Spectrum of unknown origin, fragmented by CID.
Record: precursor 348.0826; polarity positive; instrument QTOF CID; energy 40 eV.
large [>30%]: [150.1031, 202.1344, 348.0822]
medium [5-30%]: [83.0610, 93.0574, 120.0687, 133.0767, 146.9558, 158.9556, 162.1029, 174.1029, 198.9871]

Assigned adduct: [M+H]+. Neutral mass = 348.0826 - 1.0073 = 347.0753 Da.
Elemental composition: C15H18BrN5, +2.2 ppm, RDBE 9.
Fragment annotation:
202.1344 C12H16N3+, loss of C3H3BrN2
198.9871 C7H8BrN2+, loss of C8H11N3
174.1029 C10H12N3+, loss of C5H7BrN2
162.1029 C9H12N3+, loss of C6H7BrN2
158.9556 C4H4BrN2+, loss of C11H15N3
150.1031 C8H12N3+, loss of C7H7BrN2
146.9558 C3H4BrN2+, loss of C12H15N3
133.0767 C8H9N2+, loss of C7H10BrN3
120.0687 C7H8N2+, loss of C8H11BrN3
Hence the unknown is Cc1cc(NCC2(n3cc(Br)cn3)CC2)nc(C2CC2)n1, corresponding to C15H18BrN5.
